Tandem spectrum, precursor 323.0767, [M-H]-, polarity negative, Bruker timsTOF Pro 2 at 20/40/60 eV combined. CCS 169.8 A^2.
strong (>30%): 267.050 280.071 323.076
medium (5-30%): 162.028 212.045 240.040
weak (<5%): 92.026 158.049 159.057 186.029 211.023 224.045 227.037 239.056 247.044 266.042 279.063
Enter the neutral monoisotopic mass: 324.0834. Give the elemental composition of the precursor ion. C14H10F3N4O2-. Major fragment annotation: 280.071 C13H9F3N3O-; 267.050 C11H6F3N4O-; 162.028 C5H3F3N3-. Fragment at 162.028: C5H3F3N3-. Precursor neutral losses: CHNO (isocyanic acid) to 280.071. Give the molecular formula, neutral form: C14H11F3N4O2. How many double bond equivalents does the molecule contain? 10. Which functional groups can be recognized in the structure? lactam; aniline nitrogen; benzene ring; pyrimidine; trifluoromethyl. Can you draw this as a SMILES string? CC1Oc2ccc(Nc3nccc(C(F)(F)F)n3)cc2NC1=O. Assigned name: 2-methyl-6-{[4-(trifluoromethyl)pyrimidin-2-yl]amino}-3,4-dihydro-2H-1,4-benzoxazin-3-one.
